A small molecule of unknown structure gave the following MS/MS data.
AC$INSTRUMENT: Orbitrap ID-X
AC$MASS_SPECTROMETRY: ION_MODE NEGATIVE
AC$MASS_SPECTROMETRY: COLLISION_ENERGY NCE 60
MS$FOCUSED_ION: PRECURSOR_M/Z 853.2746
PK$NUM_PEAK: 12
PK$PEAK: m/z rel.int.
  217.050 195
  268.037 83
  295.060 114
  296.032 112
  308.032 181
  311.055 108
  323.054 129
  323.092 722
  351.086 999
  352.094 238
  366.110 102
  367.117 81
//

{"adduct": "[M+HCOO]-", "neutral_mass": "808.2790", "precursor_ion": "C39H49O21-", "fragments": "367.117 C21H19O6-, 366.110 C21H18O6-", "formula": "C38H48O19", "rdbe": "15", "class": "Flavonoid glycosides", "np_class": "Shikimates and Phenylpropanoids; Flavonoids; Flavonols", "groups": "phenol, alcohol, methoxy, glycoside, benzene ring, prenyl", "smiles": "OC1C(O)C(C)OC(Oc2c(-c3ccc(OC)cc3)oc3c(CC=C(C)C)c(OC4OC(CO)C(O)C(O)C4O)cc(O)c3c2=O)C1OC1OCC(O)C(O)C1O", "name": "Epimedin B", "reported_from": "Epimedium sagittatum, Epimedium diphyllum and 10 more"}
